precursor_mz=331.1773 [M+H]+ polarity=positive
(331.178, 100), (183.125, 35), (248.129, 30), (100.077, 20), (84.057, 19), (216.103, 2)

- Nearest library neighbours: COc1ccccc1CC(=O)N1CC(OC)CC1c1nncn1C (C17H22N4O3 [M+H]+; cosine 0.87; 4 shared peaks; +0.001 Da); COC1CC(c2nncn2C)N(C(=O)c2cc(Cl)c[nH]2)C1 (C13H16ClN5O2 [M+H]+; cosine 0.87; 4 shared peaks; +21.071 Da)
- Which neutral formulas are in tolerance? C12H25F3N4OS (-0.3 ppm), C17H22N4O3 (+2.5 ppm), C10H19FN10O2 (+7.2 ppm); 39 CHNOPSFCl formulas within 10 ppm
- MolecularFormula: C17H22N4O3
- Substructures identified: amide; methoxy; benzene ring; pyrrolidine
- Structure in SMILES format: COc1cccc(CC(=O)N2CC(OC)CC2c2nncn2C)c1
- Molecule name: 1-[(2S,4R)-4-methoxy-2-(4-methyl-4H-1,2,4-triazol-3-yl)pyrrolidin-1-yl]-2-(3-methoxyphenyl)ethan-1-one
- Instrument: Bruker timsTOF Pro 2
- Energy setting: 20 eV
- CCS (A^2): 176.4
